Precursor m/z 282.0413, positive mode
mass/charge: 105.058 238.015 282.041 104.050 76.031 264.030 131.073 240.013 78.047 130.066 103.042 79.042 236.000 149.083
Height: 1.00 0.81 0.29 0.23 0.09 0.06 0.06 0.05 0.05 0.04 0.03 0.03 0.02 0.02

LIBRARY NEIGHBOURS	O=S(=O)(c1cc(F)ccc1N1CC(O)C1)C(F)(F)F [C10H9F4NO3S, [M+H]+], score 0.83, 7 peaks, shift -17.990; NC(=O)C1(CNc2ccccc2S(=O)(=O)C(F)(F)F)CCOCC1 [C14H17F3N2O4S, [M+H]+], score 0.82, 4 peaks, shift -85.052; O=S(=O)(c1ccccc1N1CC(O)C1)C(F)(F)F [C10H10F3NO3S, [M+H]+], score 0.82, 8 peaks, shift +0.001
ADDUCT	[M+H]+
NEUTRAL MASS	281.0333
CANDIDATE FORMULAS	C10H10F3NO3S (+2.4 ppm), C5H14ClF2N5S2 (-2.5 ppm), C8H10ClF2N5S (+9.5 ppm), C12H9ClFN3O2 (-9.6 ppm); 41 CHNOPSFCl formulas within 10 ppm
FORMULA	C10H10F3NO3S
GROUPS	sulfone, alcohol, aniline nitrogen, benzene ring, trifluoromethyl
SMILES	O=S(=O)(c1ccc(N2CC(O)C2)cc1)C(F)(F)F
INSTRUMENT	Bruker timsTOF Pro 2
COLLISION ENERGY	stepped 20/40/60 eV
CCS	162.1
